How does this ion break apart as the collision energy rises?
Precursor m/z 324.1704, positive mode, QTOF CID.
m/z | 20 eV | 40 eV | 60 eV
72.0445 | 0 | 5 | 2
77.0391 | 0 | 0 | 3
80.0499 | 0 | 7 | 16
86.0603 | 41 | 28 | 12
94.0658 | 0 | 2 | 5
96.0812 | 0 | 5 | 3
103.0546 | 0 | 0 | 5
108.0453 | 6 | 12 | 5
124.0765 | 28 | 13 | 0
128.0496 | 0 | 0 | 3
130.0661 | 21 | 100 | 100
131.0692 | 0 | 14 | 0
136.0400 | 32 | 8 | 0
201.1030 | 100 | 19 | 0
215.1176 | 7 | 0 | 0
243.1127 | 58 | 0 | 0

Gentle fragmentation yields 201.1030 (C12H13N2O+) as the main ion, while stronger fragmentation makes 130.0661 (C9H8N+) the main ion.
Identify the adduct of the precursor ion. [M+H]+. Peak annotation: 243.1127 C14H15N2O2+, 201.1030 C12H13N2O+, 130.0661 C9H8N+, 124.0765 C7H10NO+, 108.0453 C6H6NO+, 86.0603 C4H8NO+, 80.0499 C5H6N+. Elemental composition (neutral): C19H21N3O2. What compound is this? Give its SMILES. Cn1cccc1C1COCCN1C(=O)Cc1c[nH]c2ccccc12.
